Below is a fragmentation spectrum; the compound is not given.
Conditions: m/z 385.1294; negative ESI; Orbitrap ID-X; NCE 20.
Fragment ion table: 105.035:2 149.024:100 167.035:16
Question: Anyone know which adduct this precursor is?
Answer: [M-H]-
Question: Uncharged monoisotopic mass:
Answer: 386.1366
Question: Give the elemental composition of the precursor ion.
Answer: C21H21O7-
Question: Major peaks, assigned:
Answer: 167.035 C8H7O4-; 149.024 C8H5O3-
Question: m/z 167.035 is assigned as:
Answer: C8H7O4-
Question: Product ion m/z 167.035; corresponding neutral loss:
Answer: C13H14O3
Question: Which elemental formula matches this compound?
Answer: C21H22O7
Question: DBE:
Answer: 11
Question: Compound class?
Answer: Benzene and substituted derivatives / Benzoic acids and derivatives
Question: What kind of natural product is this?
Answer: Polyketides; Chromanes; Azaphilones
Question: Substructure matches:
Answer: ester; ketone; phenol; alcohol; benzene ring
Question: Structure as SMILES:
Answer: C1=C(C=CC)OCC2C1=CC(=O)C(C)(O)C2OC(=O)c1c(C)cc(O)cc1O
Question: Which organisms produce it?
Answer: Talaromyces pinophilus, Penicillium aculeatum
